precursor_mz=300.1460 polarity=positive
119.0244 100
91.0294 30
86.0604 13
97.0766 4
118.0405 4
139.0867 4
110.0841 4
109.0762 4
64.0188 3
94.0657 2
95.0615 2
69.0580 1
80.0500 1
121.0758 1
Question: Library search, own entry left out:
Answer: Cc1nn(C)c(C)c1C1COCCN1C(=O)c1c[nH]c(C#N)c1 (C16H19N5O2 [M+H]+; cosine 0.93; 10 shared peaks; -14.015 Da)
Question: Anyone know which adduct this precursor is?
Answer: [M+H]+
Question: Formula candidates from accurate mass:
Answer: C12H26FNO2S2 (-0.6 ppm), C15H17N5O2 (+1.7 ppm), C11H22FNO7 (+2.3 ppm), C12H21N5O2S (-9.6 ppm); 26 CHNOPSFCl formulas within 10 ppm
Question: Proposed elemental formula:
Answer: C15H17N5O2
Question: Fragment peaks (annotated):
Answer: 139.0867 C7H11N2O+, 119.0244 C6H3N2O+, 118.0405 C6H4N3+, 110.0841 C6H10N2+, 109.0762 C6H9N2+, 97.0766 C5H9N2+, 91.0294 C5H3N2+, 86.0604 C4H8NO+
Question: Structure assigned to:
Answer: 4-[3-(3,5-dimethyl-1H-pyrazol-4-yl)morpholine-4-carbonyl]-1H-pyrrole-2-carbonitrile
Question: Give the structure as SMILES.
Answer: Cc1n[nH]c(C)c1C1COCCN1C(=O)c1c[nH]c(C#N)c1
Question: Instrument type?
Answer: Bruker timsTOF Pro 2
Question: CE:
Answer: 60 eV
Question: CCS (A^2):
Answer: 178.9
